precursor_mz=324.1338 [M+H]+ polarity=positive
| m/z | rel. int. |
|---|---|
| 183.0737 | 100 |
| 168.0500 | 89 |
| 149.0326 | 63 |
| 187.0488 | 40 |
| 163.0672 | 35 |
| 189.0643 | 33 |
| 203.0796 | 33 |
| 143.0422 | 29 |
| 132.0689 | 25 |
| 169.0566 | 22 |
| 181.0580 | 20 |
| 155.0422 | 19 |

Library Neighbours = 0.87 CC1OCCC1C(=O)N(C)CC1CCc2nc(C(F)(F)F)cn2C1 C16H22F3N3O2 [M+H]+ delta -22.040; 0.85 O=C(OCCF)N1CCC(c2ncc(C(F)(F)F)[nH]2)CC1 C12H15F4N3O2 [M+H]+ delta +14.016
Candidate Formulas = C13H17F4N3O2 (+2.6 ppm), C11H14FN9O2 (+3.3 ppm), C13H20F3N3OS (-4.3 ppm), C11H22N3O6P (+5.9 ppm); 43 CHNOPSFCl formulas within 10 ppm
Formula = C13H17F4N3O2
Fragments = 203.0796 C9H10F3N2+, 149.0326 C5H4F3N2+
Smiles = CN(CC1CCc2nc(C(F)(F)F)cn2C1)C(=O)OCCF
Name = 2-fluoroethyl N-methyl-N-{[2-(trifluoromethyl)-5H,6H,7H,8H-imidazo[1,2-a]pyridin-6-yl]methyl}carbamate
Instrument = Bruker timsTOF Pro 2
Collision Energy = 60 eV
Ccs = 162.0
